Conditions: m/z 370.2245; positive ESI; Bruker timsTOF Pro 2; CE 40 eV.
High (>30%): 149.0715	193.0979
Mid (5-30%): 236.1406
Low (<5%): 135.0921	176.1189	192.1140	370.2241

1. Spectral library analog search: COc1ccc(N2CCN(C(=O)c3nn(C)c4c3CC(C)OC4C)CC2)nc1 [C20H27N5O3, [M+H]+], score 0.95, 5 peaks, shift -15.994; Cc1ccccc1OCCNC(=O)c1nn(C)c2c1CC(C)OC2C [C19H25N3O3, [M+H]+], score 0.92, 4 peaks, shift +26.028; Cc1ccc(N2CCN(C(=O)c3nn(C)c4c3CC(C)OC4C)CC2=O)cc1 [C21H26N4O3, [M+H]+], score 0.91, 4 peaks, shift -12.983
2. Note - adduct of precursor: [M+H]+
3. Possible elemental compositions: C11H29FN9O2P (+1.7 ppm), C20H27N5O2 (+2.0 ppm), C18H32N3O3P (-2.5 ppm); 34 CHNOPSFCl formulas within 10 ppm
4. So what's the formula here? C20H27N5O2
5. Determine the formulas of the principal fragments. 236.1406 C12H18N3O2+, 193.0979 C10H13N2O2+, 192.1140 C10H14N3O+, 149.0715 C8H9N2O+
6. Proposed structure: Cc1ccnc(N2CCN(C(=O)c3nn(C)c4c3CC(C)OC4C)CC2)c1
